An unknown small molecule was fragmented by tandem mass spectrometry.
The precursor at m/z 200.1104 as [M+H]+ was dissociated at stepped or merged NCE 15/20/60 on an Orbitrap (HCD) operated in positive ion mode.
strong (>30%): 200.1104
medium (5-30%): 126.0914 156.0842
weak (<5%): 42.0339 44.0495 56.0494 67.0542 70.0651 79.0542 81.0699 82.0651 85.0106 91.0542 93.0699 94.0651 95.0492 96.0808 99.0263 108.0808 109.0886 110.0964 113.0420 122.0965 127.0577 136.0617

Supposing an [M+H]+ ion, M works out to 200.1104 - 1.0073 = 199.1031 Da.
A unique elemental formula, C10H17NOS, is obtained at 5 ppm (+0.2 ppm; RDBE 3).
Identify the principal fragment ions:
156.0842 C8H14NS+, loss of C2H4O
126.0914 C7H12NO+, loss of C3H6S
93.0699 C7H9+, loss of C3H9NOS
79.0542 C6H7+, loss of C4H11NOS
44.0495 C2H6N+, loss of C8H12OS
Fragmentation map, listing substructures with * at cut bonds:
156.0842 *SCC1(*)CN2CCC1CC2
126.0914 *OC1(*)CN2CCC1CC2
Q: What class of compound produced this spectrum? Organoheterocyclic compounds / Azaspirodecane derivatives
On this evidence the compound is Cevimeline (C10H17NOS), SMILES CC1OC2(CS1)CN1CCC2CC1.
